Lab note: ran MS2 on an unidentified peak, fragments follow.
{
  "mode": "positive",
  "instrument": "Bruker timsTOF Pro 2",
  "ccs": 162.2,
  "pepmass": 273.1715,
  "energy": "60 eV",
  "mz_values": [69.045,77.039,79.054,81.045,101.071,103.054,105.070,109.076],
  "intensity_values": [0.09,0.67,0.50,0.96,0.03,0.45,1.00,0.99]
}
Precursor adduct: [M+H]+. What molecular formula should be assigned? C15H20N4O. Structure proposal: CC(NC(=O)NCCCn1cccn1)c1ccccc1.
